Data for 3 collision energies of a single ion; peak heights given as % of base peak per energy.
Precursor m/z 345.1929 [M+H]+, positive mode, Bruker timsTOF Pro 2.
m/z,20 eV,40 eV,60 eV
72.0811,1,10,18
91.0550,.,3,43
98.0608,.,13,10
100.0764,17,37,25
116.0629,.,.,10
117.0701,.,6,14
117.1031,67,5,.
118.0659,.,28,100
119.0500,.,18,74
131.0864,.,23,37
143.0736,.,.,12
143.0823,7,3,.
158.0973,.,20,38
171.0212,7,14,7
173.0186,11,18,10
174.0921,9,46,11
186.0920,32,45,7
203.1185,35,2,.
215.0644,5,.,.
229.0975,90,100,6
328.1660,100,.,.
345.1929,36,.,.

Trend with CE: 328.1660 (C18H22N3O3+) dominant early, 118.0659 (C8H8N+) dominant late.
fragments	328.1660 C18H22N3O3+; 229.0975 C13H13N2O2+; 203.1185 C12H15N2O+; 186.0920 C12H12NO+; 174.0921 C11H12NO+; 158.0973 C11H12N+; 143.0736 C10H9N+; 118.0659 C8H8N+
formula	C18H24N4O3
smiles	Cc1ccc(-c2nc(CCNC(=O)NCC(C)(C)C(N)=O)co2)cc1
